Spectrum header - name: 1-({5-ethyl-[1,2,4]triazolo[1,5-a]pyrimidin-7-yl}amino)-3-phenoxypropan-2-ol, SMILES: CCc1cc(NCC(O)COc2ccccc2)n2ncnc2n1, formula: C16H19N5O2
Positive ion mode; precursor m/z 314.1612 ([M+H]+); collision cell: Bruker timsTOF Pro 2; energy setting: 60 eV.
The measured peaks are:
strong (>30%): 77.039 [C6H5+] 122.072 123.070 148.075 [C9H10NO+] 149.080 176.094 [C8H10N5+] 204.125 [C10H14N5+]
medium (5-30%): 95.035 120.057 121.061 164.094 [C7H10N5+] 175.098 [C9H11N4+]
CCS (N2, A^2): 174.4
